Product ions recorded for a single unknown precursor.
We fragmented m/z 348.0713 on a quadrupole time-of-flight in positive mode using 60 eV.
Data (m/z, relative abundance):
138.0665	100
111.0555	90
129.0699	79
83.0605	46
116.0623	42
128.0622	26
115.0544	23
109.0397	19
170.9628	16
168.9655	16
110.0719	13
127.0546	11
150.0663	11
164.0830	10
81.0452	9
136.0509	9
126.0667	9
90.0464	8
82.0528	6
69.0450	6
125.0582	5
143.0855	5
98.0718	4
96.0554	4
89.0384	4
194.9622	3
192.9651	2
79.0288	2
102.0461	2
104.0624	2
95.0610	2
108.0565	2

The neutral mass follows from [M+H]+ as 348.0713 - 1.0073 = 347.0640 Da.
The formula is C16H18BrN3O (+2.0 ppm, RDBE 9).
Observed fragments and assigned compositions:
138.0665 C6H8N3O+, loss of C10H11Br
129.0699 C10H9+, loss of C6H10BrN3O
128.0622 C10H8+, loss of C6H11BrN3O
116.0623 C9H8+, loss of C7H11BrN3O
115.0544 C9H7+, loss of C7H12BrN3O
111.0555 C5H7N2O+, loss of C11H12BrN
83.0605 C4H7N2+, loss of C12H12BrNO
Portions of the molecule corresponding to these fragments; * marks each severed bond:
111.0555 *c1nccn(C)c1=O
This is 3-[4-(3-bromophenyl)piperidin-1-yl]-1-methyl-1,2-dihydropyrazin-2-one (C16H18BrN3O): Cn1ccnc(N2CCC(c3cccc(Br)c3)CC2)c1=O
